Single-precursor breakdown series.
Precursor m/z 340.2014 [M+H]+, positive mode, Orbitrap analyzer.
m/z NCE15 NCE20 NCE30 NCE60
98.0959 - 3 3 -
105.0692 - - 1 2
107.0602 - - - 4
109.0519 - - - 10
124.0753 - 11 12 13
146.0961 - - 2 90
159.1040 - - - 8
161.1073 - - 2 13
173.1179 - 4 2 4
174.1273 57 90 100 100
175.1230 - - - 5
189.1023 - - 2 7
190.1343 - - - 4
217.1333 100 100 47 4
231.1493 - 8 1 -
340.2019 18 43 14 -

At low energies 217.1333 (C13H17N2O+) dominates the spectrum; 174.1273 (C12H16N+) does so at high energies.
{"fragments": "217.1333 C13H17N2O+; 174.1273 C12H16N+; 161.1073 C10H13N2+; 146.0961 C10H12N+; 124.0753 C7H10NO+", "formula": "C20H25N3O2", "smiles": "N(C(=O)NCCc1ccc2c(c1)CCCN2C)c1ccccc1OC"}
